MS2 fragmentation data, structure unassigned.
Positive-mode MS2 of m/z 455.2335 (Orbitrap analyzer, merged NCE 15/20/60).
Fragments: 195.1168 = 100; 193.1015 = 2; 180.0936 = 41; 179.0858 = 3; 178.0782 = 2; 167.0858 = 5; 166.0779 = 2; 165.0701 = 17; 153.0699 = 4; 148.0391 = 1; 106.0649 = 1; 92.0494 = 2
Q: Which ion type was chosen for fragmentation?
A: [M+H]+
Q: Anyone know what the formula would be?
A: C29H30N2O3
Q: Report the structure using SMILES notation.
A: Cc1ccc(C(NC(=O)Cc2ccc(OCc3c(C)noc3C)cc2)c2ccccc2)c(C)c1
